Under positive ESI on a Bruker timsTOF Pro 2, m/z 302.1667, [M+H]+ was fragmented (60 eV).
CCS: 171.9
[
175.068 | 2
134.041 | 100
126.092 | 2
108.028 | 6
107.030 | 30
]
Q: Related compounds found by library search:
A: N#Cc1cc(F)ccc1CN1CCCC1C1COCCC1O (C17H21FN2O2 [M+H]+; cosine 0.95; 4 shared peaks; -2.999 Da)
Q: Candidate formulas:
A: C19H24ClN (-1.0 ppm), C17H20FN3O (+1.3 ppm), C7H21F2N9S (-4.8 ppm), C9H19N9O3 (-5.5 ppm), C10H25FN3O4P (+9.1 ppm); 21 CHNOPSFCl formulas within 10 ppm
Q: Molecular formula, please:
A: C17H20FN3O
Q: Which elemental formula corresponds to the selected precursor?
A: C17H21FN3O+
Q: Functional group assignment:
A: amide; tertiary amine; nitrile; benzene ring; pyrrolidine; aryl fluoride
Q: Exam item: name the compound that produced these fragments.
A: 5-fluoro-2-{[3-(pyrrolidine-1-carbonyl)pyrrolidin-1-yl]methyl}benzonitrile
Q: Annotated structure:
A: N#Cc1cc(F)ccc1CN1CCC(C(=O)N2CCCC2)C1
